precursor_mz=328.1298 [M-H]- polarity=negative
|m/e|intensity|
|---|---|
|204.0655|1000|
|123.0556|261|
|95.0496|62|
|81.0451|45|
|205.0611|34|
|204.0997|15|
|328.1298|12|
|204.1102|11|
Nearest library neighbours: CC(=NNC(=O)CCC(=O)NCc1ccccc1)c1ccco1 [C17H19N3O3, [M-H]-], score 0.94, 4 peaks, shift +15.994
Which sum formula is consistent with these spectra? C17H19N3O4
Neutral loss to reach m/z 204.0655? C6H8N2O
Elucidated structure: c1cc(C=NNC(=O)CCC(=O)Nc2ccc(OC)cc2)oc1C
Instrument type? Orbitrap ID-X
CE: NCE 15
